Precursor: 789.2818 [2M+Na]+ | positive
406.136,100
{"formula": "C18H20F3N3O3", "rdbe": "9", "instrument": "Bruker timsTOF Pro 2", "collision_energy": "60 eV", "ccs": "258.1"}
